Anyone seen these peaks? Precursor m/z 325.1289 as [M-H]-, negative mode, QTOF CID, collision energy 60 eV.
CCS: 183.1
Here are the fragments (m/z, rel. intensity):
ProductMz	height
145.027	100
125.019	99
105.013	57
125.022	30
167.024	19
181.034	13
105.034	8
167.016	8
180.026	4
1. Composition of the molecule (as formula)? C15H17F3N4O
2. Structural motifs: amide; benzene ring; aryl fluoride
3. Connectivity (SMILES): CC(C)c1nnc(CNC(=O)Cc2cc(F)c(F)cc2F)n1C
4. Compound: N-{[4-methyl-5-(propan-2-yl)-4H-1,2,4-triazol-3-yl]methyl}-2-(2,4,5-trifluorophenyl)acetamide
